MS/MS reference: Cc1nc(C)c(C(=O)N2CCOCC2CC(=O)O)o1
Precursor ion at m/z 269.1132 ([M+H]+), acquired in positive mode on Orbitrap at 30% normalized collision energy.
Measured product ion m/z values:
[86.0600, 23%] [C4H8NO+];[96.0443, 24%] [C5H6NO+];[98.0600, 11%] [C5H8NO+];[124.0392, 100%] [C6H6NO2+];[130.0498, 47%] [C5H8NO3+];[167.0816, 5%] [C8H11N2O2+];[209.0921, 48%] [C10H13N2O3+];[269.1132, 18%] [C12H17N2O5+]
